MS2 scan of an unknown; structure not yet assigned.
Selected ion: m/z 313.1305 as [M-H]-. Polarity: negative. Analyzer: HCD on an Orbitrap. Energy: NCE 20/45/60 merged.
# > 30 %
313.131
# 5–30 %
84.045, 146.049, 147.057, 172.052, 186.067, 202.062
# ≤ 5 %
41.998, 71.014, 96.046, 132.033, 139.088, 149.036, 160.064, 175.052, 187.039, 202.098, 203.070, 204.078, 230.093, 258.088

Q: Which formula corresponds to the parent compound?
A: C16H18N4O3
Q: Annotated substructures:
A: amide; benzene ring; imidazole
Q: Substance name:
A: N-[(3-ethyl-1,2-oxazol-4-yl)methyl]-N,3-dimethyl-2-oxo-2,3-dihydro-1H-1,3-benzodiazole-5-carboxamide
Q: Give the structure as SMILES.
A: CCc1nocc1CN(C)C(=O)c1ccc2[nH]c(=O)n(C)c2c1
